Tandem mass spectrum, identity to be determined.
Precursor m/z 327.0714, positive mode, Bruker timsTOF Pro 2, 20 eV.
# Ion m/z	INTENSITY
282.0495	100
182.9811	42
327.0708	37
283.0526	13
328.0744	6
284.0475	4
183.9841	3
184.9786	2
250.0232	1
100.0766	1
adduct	[M+H]+
formula	C14H19BrN2O2
smiles	COC1CC(C(N)=O)N(Cc2ccc(C)cc2Br)C1
